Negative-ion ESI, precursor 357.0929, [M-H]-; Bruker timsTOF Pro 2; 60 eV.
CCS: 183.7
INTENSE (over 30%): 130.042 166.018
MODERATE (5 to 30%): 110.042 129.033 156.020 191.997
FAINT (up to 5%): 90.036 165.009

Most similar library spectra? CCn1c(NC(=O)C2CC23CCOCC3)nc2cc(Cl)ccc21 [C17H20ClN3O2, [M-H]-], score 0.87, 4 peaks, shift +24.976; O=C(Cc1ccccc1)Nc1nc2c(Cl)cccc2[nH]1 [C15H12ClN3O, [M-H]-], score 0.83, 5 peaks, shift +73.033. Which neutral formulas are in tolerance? C16H23O5PS (-0.6 ppm), C18H16ClFN4O (+1.4 ppm), C10H15ClN10O3 (-4.3 ppm), C20H19ClO4 (+8.3 ppm); 119 CHNOPSFCl formulas within 10 ppm. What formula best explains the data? C18H16ClFN4O. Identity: N-(4-chloro-1H-1,3-benzodiazol-2-yl)-1-(2-fluorophenyl)pyrrolidine-3-carboxamide. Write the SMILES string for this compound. O=C(Nc1nc2c(Cl)cccc2[nH]1)C1CCN(c2ccccc2F)C1.
